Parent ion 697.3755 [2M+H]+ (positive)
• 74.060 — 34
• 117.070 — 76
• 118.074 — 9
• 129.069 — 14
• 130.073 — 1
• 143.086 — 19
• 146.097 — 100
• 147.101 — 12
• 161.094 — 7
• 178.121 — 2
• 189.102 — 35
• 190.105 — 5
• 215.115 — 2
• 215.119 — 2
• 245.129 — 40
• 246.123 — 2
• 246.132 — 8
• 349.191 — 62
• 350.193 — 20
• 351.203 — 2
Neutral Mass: 348.1838
Formula: C22H24N2O2
Fragments: 349.191 C22H25N2O2+, 245.129 C14H17N2O2+, 189.102 C11H13N2O+, 146.097 C10H12N+, 117.070 C9H9+
Smiles: O=C(NC1CCOC(c2ccccc2)C1)NC1C2Cc3ccccc3C21
Instrument: Bruker timsTOF Pro 2
Collision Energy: 40 eV
Ccs: 281.3
